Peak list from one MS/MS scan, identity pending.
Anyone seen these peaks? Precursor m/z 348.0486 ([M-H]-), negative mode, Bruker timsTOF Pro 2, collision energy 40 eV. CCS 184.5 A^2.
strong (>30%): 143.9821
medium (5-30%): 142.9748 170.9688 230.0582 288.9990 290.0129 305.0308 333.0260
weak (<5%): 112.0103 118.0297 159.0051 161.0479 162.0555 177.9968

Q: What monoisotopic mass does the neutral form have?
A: 349.0555
Q: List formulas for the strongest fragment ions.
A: 333.0260 C14H11N3O3S2-; 170.9688 C5H3N2OS2-; 159.0051 C5H7N2S2-; 143.9821 C4H4N2S2-; 142.9748 C4H3N2S2-
Q: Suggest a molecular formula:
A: C15H15N3O3S2
Q: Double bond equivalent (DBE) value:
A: 10
Q: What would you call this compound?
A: 2-methyl-N-[4-methyl-5-(methylsulfanyl)-1,3-thiazol-2-yl]-3-oxo-3,4-dihydro-2H-1,4-benzoxazine-8-carboxamide
Q: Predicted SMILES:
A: CSc1sc(NC(=O)c2cccc3c2OC(C)C(=O)N3)nc1C
